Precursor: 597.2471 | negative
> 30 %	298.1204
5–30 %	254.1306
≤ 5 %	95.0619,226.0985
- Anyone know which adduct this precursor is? [2M-H]-
- what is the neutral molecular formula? C16H17N3O3
- Which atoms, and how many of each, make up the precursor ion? C32H33N6O6-
- Structure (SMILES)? CCn1cc(C(=O)Nc2ccc(C3CC3C(=O)O)cc2)cn1
- MS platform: Bruker timsTOF Pro 2
- Which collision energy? 20/40/60 eV combined
- CCS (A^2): 241.2
